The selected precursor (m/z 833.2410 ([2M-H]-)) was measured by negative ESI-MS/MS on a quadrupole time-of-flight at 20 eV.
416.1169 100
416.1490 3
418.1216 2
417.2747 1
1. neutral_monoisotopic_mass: 417.1259
2. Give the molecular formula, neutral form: C22H19N5O2S
3. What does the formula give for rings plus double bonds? 16
